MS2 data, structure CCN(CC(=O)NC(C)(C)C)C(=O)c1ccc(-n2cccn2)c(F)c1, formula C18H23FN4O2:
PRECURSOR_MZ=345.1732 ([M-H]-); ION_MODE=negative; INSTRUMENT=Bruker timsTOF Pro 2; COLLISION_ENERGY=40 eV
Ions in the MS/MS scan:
114.033/137 114.035/73 141.044/72 161.047/70 161.050/70 161.054/361 217.066/999 246.101/104
CCS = 186.3
